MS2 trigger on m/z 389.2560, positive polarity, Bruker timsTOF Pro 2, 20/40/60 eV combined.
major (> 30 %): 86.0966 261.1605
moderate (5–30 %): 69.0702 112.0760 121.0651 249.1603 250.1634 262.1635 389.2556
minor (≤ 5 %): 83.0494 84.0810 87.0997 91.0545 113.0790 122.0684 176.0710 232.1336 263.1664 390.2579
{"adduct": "[M+H]+", "precursor_ion": "C21H33N4O3+", "formula": "C21H32N4O3", "rdbe": "8", "groups": "methoxy, urea, benzene ring, pyrrolidine", "smiles": "CC1CCN(C(=O)NCc2ccc(CNC(=O)N3CCC(C)C3)c(OC)c2)C1"}
